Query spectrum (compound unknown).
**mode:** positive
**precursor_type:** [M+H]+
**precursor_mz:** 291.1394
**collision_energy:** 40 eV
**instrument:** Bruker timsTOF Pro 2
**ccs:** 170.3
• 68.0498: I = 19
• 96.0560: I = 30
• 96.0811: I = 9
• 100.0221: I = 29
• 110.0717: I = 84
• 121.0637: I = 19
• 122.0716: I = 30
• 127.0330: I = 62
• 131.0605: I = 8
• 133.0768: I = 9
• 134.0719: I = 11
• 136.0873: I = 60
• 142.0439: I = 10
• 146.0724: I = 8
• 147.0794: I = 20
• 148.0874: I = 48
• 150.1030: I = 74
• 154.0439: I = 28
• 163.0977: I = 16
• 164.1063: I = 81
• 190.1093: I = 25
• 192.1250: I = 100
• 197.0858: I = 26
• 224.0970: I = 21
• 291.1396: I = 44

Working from [M+H]+: M = 291.1394 - 1.0073 = 290.1321 Da.
Mass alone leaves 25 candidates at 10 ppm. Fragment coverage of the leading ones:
C10H19FN6OS -1.3 ppm, 96%
C13H18N6S +2.6 ppm, 100%
C11H20FN4O2P +4.6 ppm, 96%
C10H16F2N6O2 +6.4 ppm, 85%
On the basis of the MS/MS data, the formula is C13H18N6S (+2.6 ppm; 8 rings and double bonds).
Subformula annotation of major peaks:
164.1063 C8H12N4+, loss of C5H7N2S
150.1030 C8H12N3+, loss of C5H7N3S
136.0873 C7H10N3+, loss of C6H9N3S
127.0330 C5H7N2S+, loss of C8H12N4
110.0717 C5H8N3+, loss of C8H11N3S
Q: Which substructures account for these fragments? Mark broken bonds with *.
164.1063 *N1CCC(c2cc(N)[nH]n2)CC1
127.0330 *c1nc(C2CC2)ns1
Which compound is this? 3-[1-(3-cyclopropyl-1,2,4-thiadiazol-5-yl)piperidin-4-yl]-1H-pyrazol-5-amine, C13H18N6S, SMILES n1c(C2CC2)nsc1N1CCC(c2cc(N)[nH]n2)CC1.
